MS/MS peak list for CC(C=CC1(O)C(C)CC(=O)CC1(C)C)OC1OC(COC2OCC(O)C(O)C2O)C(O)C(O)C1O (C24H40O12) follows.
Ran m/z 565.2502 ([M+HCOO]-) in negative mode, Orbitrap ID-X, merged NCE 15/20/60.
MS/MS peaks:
# tall [>30%]
59.0135, 71.0135, 73.0292, 89.0242, 101.0242, 153.0921, 225.1495, 519.2428
# medium [5-30%]
57.0342, 85.0292, 97.0293, 99.0086, 113.0243, 125.0242, 138.0687, 207.1389
